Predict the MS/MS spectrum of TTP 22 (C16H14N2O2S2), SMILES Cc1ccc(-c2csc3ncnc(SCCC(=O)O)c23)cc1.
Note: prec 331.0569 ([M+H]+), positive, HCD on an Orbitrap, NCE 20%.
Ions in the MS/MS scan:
large	259.0361 [C13H11N2S2+]; 331.0571 [C16H15N2O2S2+]
medium	313.0468 [C16H13N2OS2+]
small	55.0179 [C3H3O+]
